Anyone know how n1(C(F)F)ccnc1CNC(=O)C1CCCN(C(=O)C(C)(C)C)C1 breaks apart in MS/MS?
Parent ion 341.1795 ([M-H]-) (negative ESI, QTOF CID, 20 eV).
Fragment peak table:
341.1794	100	C16H23F2N4O2-
301.1668	13	C16H21N4O2-
291.1830	71	C15H23N4O2-
211.1452	17	C11H19N2O2-
106.0413	12	C5H4N3-
CCS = 181.0
